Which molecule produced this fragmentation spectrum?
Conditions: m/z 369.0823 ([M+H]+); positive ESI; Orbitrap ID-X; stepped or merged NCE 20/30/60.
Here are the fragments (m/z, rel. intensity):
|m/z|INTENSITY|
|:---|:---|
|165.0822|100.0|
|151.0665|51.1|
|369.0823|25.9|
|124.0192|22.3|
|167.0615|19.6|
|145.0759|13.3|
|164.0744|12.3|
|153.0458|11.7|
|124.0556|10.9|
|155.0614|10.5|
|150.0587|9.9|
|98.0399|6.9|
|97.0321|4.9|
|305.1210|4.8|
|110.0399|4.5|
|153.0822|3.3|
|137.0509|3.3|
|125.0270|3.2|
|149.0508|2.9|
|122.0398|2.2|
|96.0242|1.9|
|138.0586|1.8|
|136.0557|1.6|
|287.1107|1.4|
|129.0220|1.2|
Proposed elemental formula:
C15H14F2N4O3S
Translate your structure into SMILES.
CN1c2ccc(F)cc2N(CCNC(=O)c2ccncc2F)S1(=O)=O
